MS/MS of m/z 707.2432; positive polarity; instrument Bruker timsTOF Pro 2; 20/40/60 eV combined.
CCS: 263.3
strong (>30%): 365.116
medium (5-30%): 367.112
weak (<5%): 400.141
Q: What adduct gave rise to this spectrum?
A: [2M+Na]+
Q: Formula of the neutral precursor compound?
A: C16H18N6OS
Q: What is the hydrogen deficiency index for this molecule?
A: 11
